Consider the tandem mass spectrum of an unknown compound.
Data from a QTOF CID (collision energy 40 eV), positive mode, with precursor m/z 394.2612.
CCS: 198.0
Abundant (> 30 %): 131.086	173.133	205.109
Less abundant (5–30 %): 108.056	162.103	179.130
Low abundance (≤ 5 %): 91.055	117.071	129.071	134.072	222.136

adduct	[M+H]+
precursor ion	C23H32N5O+
fragments	222.136 C10H16N5O+; 205.109 C10H13N4O+; 179.130 C9H15N4+; 173.133 C13H17+; 162.103 C9H12N3+; 134.072 C7H8N3+; 131.086 C10H11+; 108.056 C5H6N3+
formula	C23H31N5O
smiles	CC(C)c1ccc2c(c1)C(NC(=O)NC1CCN(c3cccnn3)CC1)CCC2
name	3-[(1R)-7-(propan-2-yl)-1,2,3,4-tetrahydronaphthalen-1-yl]-1-[1-(pyridazin-3-yl)piperidin-4-yl]urea
